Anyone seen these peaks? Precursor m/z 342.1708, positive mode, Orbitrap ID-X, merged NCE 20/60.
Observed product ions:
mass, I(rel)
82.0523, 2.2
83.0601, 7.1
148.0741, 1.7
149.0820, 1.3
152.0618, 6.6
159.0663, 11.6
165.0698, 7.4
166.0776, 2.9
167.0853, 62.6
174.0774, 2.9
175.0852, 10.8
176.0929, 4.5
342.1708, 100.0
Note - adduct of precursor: [M+H]+. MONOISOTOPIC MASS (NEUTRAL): 341.1640. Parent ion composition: C21H20N5+. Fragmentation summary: 176.0929 C8H10N5+; 175.0852 C8H9N5+; 167.0853 C13H11+; 165.0698 C13H9+; 159.0663 C8H7N4+; 83.0601 C4H7N2+. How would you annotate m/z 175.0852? C8H9N5+. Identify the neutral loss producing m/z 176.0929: C13H10. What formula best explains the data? C21H19N5. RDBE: 15. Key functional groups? aniline nitrogen, benzene ring, imidazole, pyrimidine. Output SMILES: c1(C(Nc2cc(-n3ccnc3C)ncn2)c2ccccc2)ccccc1.
